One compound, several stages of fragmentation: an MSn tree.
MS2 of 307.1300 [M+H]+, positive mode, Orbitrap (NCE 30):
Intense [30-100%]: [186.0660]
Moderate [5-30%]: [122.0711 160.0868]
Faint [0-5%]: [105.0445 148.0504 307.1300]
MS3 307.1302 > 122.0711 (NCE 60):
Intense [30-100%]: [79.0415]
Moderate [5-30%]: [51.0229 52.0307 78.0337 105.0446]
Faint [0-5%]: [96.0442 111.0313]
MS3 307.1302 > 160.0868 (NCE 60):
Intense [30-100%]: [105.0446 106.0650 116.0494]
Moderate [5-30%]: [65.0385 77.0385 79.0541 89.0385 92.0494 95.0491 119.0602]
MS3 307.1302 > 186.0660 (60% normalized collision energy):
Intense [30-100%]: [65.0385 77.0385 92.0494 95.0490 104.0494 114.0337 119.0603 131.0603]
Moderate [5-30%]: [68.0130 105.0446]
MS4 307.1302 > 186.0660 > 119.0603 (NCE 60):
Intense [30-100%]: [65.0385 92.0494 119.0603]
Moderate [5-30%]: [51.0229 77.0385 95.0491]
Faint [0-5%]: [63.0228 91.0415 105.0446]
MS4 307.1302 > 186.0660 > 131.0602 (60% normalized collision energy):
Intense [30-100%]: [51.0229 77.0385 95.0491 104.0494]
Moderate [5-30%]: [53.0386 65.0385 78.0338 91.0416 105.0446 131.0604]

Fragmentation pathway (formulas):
C16H15N6O+ -(C10H7N3O)-> C6H8N3+
C16H15N6O+ -(C7H5N3O)-> C9H10N3+
C16H15N6O+ -(C6H7N3)-> C10H8N3O+ -(C2HNO)-> C8H7N2+
What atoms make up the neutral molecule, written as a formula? C16H14N6O. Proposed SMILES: c1(-n2ncc(C(=O)NN=Cc3cccnc3)c2N)ccccc1.
